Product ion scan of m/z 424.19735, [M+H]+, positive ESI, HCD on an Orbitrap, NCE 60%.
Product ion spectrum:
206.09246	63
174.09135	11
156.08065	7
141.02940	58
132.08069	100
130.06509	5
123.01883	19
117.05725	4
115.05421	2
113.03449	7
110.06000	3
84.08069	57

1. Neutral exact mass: 423.1907
2. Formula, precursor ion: C22H26N5O4+
3. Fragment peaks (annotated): 206.09246 C10H12N3O2+; 132.08069 C9H10N+; 84.08069 C5H10N+
4. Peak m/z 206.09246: C10H12N3O2+
5. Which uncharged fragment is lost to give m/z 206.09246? C12H14N2O2
6. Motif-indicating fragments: 84.08069 = tetrahydropyridinium (piperidine type)
7. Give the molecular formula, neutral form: C22H25N5O4
8. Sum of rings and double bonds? 13
9. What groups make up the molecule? amide, benzene ring, piperidine
10. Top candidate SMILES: C1(C(=O)NC2CCN(C(C)=O)c3ccccc32)CCCCN1C(=O)c1ccc(=O)[nH]n1
